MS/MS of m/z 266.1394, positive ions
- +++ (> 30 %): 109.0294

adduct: [M+H]+
formula: C14H19NO4
fragments: 109.0294 C6H5O2+
smiles: Cc1ccc(C(=O)N2CCCCC2CCC(=O)O)o1
instrument: Bruker timsTOF Pro 2
collision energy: 60 eV
ccs: 157.4
